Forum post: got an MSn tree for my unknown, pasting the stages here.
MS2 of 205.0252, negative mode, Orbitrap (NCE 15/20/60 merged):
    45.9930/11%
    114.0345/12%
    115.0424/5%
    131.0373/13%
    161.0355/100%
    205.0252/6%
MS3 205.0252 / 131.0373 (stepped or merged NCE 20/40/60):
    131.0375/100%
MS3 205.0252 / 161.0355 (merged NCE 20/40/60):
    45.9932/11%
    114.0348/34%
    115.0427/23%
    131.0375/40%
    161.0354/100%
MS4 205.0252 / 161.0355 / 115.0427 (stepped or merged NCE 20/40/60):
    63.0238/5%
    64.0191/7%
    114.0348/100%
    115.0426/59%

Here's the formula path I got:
C9H5N2O4-, minus CNO3 gives C8H5NO-
C9H5N2O4-, minus CO2 gives C8H5N2O2-, minus NO2 gives C8H5N-
adduct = [M-H]-
formula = C9H6N2O4
smiles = O=C(O)c1cc2cccc([N+](=O)[O-])c2[nH]1
name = 7-Nitroindole-2-carboxylic acid
